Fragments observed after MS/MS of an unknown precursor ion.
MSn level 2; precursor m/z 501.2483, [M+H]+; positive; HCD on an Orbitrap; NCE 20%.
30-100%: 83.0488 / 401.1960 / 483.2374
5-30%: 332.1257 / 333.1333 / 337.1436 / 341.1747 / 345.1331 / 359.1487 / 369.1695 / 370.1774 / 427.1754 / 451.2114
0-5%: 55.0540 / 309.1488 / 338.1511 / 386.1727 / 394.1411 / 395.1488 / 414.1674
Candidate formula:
C28H36O8
Compound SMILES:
CC=C(C)C(=O)Oc1c(OC)c(OC)cc2c1-c1c(cc(OC)c(OC)c1OC)CC(C)(O)C(C)C2
